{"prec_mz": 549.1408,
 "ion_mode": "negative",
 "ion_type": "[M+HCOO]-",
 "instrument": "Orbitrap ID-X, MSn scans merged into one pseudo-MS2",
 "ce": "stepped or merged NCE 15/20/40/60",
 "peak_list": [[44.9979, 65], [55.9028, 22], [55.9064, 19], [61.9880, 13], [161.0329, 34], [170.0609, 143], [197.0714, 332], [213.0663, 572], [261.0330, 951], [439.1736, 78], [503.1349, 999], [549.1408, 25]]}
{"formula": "C24H23F3N4O3S", "fragments": "503.1349 C24H22F3N4O3S-", "name": "CCR6 inhibitor 1", "smiles": "NC(=O)c1cc(-c2ccc(S(=O)(=O)C3CCC(Nc4ccc(C(F)(F)F)cn4)CC3)cc2)ccn1"}
